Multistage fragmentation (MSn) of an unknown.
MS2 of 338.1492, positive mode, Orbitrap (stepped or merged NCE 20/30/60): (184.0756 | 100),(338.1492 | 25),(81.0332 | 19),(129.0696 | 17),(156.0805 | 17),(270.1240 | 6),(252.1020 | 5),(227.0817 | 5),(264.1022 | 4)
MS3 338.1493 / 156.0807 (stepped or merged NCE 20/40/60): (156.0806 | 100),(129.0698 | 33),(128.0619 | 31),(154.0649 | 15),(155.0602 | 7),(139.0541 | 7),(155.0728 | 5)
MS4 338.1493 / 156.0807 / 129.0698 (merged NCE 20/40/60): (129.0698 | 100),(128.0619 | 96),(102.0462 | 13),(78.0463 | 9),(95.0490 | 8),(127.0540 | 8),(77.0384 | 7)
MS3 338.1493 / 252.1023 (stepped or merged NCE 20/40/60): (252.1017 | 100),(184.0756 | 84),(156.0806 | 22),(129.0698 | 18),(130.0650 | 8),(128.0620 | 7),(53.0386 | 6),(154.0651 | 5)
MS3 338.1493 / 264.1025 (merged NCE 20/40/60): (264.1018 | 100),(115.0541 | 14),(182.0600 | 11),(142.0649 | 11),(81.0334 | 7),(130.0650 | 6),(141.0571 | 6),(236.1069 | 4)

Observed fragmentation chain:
C19H20N3O3+, minus C8H10N2O3 gives C11H10N+, minus CHN gives C10H9+
Ion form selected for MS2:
[M+H]+
Molecular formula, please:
C19H19N3O3
Common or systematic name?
3-[(FURAN-2-YL)METHYL]-1-METHYL-1-[(2-PHENOXYPYRIDIN-3-YL)METHYL]UREA
SMILES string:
CN(Cc1cccnc1Oc1ccccc1)C(=O)NCc1ccco1
